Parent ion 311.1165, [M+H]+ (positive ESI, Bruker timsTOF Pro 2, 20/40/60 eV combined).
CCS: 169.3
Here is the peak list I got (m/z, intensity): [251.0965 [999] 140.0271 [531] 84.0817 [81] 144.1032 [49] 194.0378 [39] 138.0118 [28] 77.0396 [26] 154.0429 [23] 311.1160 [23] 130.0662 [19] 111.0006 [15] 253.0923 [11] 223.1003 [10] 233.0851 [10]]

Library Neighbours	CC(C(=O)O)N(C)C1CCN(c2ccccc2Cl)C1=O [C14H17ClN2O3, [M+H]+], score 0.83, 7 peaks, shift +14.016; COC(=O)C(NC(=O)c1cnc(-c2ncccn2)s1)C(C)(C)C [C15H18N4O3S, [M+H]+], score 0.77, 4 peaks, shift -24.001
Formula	C15H19ClN2O3
Fragments	251.0965 C13H16ClN2O+, 140.0271 C7H7ClN+, 84.0817 C5H10N+
Diagnostic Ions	77.0396 = phenyl
Smiles	CCC(NC1CCN(c2ccccc2Cl)C1=O)C(=O)OC
Name	methyl 2-{[1-(2-chlorophenyl)-2-oxopyrrolidin-3-yl]amino}butanoate
